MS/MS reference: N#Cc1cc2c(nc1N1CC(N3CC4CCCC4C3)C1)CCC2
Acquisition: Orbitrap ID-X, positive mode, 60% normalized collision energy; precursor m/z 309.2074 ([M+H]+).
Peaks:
ProductMz | INTENSITY | label
81.0698 | 0.14 | C6H9+
95.0855 | 0.10 | C7H11+
124.1120 | 1.00 | C8H14N+
150.1277 | 0.21 | C10H16N+
172.0870 | 0.09 | C10H10N3+
198.1026 | 0.27 | C12H12N3+
200.1183 | 0.17 | C12H14N3+
